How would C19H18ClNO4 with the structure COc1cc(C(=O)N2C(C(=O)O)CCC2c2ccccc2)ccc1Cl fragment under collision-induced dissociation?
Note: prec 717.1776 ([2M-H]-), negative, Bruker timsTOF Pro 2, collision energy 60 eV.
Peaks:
141.0115 55
172.0744 5
183.0223 18
210.0316 100
219.0804 7
248.1094 10
250.0854 8
278.1177 9
